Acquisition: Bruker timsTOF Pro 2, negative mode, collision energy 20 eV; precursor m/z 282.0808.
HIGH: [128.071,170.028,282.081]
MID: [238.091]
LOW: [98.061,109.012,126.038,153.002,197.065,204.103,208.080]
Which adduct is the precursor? [M-H]-. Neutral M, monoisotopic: 283.0878. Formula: C13H17NO4S. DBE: 6. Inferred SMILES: O=C(O)CC(NC(=O)CC1CCCO1)c1cccs1.
